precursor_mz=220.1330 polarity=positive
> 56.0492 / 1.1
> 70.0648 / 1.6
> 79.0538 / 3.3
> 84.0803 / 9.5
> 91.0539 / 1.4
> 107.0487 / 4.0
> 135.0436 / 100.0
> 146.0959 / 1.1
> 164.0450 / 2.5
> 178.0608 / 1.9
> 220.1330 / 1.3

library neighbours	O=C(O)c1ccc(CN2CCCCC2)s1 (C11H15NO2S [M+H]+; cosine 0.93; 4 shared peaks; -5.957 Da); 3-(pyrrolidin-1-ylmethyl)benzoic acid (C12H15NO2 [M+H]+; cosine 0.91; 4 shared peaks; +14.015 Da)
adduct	[M+H]+
neutral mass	219.1259
candidate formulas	C13H17NO2 (-0.9 ppm), C8H18ClN5 (+3.0 ppm), C6H17N7S (-4.1 ppm)
formula	C13H17NO2
fragments	135.0436 C8H7O2+; 107.0487 C7H7O+; 84.0803 C5H10N+; 79.0538 C6H7+
neutral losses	C5H11N (piperidine) to 135.0436
diagnostic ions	84.0803 = tetrahydropyridinium (piperidine type)
groups	carboxylic acid; tertiary amine; benzene ring; piperidine
smiles	O=C(O)c1cccc(CN2CCCCC2)c1
instrument	Orbitrap ID-X
collision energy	45% (normalized)
